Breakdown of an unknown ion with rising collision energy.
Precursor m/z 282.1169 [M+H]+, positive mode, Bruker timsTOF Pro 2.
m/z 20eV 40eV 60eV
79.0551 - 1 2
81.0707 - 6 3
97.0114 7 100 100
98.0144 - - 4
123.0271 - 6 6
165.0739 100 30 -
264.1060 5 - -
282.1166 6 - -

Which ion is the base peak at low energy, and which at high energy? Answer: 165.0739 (C10H13S+) and 97.0114 (C5H5S+), respectively.
Q: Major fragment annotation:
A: 165.0739 C10H13S+; 97.0114 C5H5S+
Q: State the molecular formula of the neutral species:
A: C14H19NO3S
Q: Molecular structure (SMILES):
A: O=C(O)CCNC(=O)C1(c2cccs2)CCCCC1
